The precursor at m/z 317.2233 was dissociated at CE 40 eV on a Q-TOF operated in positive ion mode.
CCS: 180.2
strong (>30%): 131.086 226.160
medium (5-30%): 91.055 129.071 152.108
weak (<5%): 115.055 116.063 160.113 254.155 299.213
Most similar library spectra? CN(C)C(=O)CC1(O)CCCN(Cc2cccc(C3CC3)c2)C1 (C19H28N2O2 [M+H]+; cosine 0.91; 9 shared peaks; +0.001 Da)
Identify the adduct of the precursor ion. [M+H]+
Which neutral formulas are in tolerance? C19H28N2O2 (+3.0 ppm), C9H26F2N8O2 (+4.3 ppm), C12H25FN8O (+7.9 ppm); 13 CHNOPSFCl formulas within 10 ppm
Best-fit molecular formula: C19H28N2O2
What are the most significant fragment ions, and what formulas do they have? 226.160 C16H20N+; 131.086 C10H11+; 91.055 C7H7+
Which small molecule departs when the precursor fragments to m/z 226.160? C3H9NO2
Which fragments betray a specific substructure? 91.055 = benzyl/tropylium
Predicted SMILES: CN(C)C(=O)CC1(O)CCCN(CCC=Cc2ccccc2)C1
Which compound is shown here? 2-[3-hydroxy-1-(4-phenylbut-3-en-1-yl)piperidin-3-yl]-N,N-dimethylacetamide
